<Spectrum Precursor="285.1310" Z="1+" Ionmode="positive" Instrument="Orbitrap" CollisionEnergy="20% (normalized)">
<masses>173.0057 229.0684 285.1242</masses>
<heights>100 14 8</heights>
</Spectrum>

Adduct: [M+Na]+
Candidate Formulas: C12H22O6 (+0.5 ppm), C8H19ClN8 (-1.3 ppm), C13H18N4O2 (-4.6 ppm), C11H17F3N4 (+4.8 ppm); 6 CHNOPSFCl formulas within 5 ppm
Formula: C12H22O6
Smiles: CC(C)(C)OC(=O)C(O)C(O)C(=O)OC(C)(C)C
